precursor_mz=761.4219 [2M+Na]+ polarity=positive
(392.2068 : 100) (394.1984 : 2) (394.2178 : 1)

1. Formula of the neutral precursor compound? C20H27N5O2
2. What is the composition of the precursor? C40H54N10NaO4+
3. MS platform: Bruker timsTOF Pro 2
4. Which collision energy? 20 eV
5. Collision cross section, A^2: 273.8
